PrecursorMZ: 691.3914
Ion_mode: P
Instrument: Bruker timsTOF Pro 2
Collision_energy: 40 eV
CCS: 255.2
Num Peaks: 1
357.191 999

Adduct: [2M+Na]+
Neutral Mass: 334.2005
Formula: C17H26N4O3
